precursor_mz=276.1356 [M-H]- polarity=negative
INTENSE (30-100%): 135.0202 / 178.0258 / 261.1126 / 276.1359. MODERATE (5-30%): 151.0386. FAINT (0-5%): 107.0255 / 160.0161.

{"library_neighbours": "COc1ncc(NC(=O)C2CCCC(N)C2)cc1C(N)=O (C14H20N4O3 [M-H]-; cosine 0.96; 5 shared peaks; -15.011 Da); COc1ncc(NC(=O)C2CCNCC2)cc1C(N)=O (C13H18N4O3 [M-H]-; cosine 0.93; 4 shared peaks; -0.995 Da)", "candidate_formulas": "C14H19N3O3 (+0.8 ppm), C11H20FN3O4 (-3.3 ppm), C12H24NO4P (-5.1 ppm), C13H24ClNO3 (-5.8 ppm), C14H19F4N (-9.0 ppm); 12 CHNOPSFCl formulas within 10 ppm", "formula": "C14H19N3O3", "fragments": "261.1126 C13H15N3O3-, 178.0258 C7H4N3O3-, 135.0202 C6H3N2O2-", "smiles": "COc1ncc(NC(=O)C2CCCCC2)cc1C(N)=O", "name": "5-cyclohexaneamido-2-methoxypyridine-3-carboxamide", "instrument": "Bruker timsTOF Pro 2", "collision_energy": "stepped 20/40/60 eV", "ccs": "172.4"}
